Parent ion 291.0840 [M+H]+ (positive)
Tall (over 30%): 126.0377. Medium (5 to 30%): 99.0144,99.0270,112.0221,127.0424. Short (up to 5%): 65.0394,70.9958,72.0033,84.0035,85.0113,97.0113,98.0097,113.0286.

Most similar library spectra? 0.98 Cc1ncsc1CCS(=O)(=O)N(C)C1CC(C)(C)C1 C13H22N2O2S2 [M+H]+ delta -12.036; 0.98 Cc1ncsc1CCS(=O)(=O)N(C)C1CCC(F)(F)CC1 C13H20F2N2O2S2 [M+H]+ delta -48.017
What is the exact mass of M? 290.0759
Candidate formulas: C11H18N2O3S2 (+2.9 ppm), C12H6N10 (-3.3 ppm), C14H9F3N4 (-4.2 ppm), C13H16F2O3S (-7.2 ppm), C11H10F4N4O (-8.1 ppm); 52 CHNOPSFCl formulas within 10 ppm
Elemental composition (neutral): C11H18N2O3S2
What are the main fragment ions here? 126.0377 C6H8NS+; 112.0221 C5H6NS+; 99.0144 C4H5NS+
Canonical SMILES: Cc1ncsc1CCS(=O)(=O)N1CCC(O)CC1
Instrument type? Bruker timsTOF Pro 2
Energy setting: 60 eV
CCS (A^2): 166.2
